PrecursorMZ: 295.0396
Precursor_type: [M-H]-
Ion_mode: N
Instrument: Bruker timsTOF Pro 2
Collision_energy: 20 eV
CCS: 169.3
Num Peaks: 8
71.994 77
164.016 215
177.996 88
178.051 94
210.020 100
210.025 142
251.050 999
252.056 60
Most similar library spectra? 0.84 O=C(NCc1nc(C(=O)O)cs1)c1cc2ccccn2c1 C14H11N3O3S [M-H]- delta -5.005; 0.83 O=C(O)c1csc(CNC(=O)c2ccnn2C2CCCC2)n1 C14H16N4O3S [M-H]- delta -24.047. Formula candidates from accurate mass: C12H12N2O5S (+0.6 ppm), C18H10F2S (-0.8 ppm), C12H10ClFN4O2 (-2.6 ppm), C12H9FN2O6 (+8.1 ppm), C8H13F5N2S2 (+9.6 ppm); 68 CHNOPSFCl formulas within 10 ppm. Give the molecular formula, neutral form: C12H12N2O5S. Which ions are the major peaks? 251.050 C11H11N2O3S-. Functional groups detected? carboxylic acid; amide; methoxy; furan; thiazole. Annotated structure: c1(C(=O)O)csc(CNC(=O)c2ccc(COC)o2)n1.
